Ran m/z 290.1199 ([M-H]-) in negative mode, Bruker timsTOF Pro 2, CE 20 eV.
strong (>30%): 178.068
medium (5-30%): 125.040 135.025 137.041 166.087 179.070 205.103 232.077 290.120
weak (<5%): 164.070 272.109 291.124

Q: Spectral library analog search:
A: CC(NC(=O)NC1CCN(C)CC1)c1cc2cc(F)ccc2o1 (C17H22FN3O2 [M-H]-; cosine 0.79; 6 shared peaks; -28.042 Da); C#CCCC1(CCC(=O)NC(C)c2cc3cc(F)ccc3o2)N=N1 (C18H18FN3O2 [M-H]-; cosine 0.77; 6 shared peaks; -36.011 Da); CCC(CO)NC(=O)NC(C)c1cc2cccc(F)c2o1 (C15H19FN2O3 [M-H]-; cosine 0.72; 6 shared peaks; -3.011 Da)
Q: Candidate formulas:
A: C16H18FNO3 (+0.4 ppm), C11H21F4NOS (-2.8 ppm), C11H19ClFN5O (+3.3 ppm), C11H18F5NO2 (+4.8 ppm); 23 CHNOPSFCl formulas within 10 ppm
Q: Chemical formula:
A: C16H18FNO3
Q: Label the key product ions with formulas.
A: 178.068 C10H9FNO-, 137.041 C8H6FO-, 135.025 C8H4FO-
Q: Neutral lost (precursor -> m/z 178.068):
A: C6H8O2
Q: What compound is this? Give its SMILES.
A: CC(NC(=O)C1CC(C)(O)C1)c1cc2cc(F)ccc2o1
Q: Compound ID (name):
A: N-[1-(5-fluoro-1-benzofuran-2-yl)ethyl]-3-hydroxy-3-methylcyclobutane-1-carboxamide
